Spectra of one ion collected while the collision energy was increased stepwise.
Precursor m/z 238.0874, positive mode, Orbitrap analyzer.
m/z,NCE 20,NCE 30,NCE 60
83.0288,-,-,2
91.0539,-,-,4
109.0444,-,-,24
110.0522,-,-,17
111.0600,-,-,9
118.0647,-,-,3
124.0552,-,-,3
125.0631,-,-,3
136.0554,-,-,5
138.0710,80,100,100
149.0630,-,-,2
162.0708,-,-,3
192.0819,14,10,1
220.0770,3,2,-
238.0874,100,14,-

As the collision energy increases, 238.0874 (C12H13FNO3+) gives way to 138.0710 (C8H9FN+) as the dominant ion.
Question: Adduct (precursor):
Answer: [M+H]+
Question: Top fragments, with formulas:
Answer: 192.0819 C11H11FNO+; 138.0710 C8H9FN+; 110.0522 C7H7F+; 109.0444 C7H6F+
Question: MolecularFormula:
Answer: C12H12FNO3
Question: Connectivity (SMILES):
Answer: Cc1cc(N2CC(C(=O)O)CC2=O)ccc1F
Question: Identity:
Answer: 1-(4-fluoro-3-methylphenyl)-5-oxopyrrolidine-3-carboxylic acid
